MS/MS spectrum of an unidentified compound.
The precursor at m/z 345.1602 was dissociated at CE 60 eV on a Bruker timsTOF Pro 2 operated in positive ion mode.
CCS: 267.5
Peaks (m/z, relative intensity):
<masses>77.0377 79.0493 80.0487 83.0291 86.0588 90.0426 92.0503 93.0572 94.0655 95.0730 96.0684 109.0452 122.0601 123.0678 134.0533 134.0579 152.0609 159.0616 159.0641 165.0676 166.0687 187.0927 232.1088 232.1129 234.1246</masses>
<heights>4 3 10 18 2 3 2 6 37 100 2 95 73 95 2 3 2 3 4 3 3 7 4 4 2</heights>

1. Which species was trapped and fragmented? [M+H]+
2. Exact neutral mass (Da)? 344.1536
3. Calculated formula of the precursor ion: C19H22FN2O3+
4. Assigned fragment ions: 123.0678 C7H9NO+; 109.0452 C7H6F+; 95.0730 C6H9N+
5. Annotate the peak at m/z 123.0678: C7H9NO+
6. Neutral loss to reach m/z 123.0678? C12H13FNO2
7. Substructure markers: 109.0452 = fluorobenzyl; 77.0377 = phenyl
8. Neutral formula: C19H21FN2O3
9. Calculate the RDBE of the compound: 10
10. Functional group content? amide; benzene ring; aryl fluoride
11. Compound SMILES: CCC(=O)NCC(=O)Nc1ccc(OCc2cccc(F)c2)cc1C
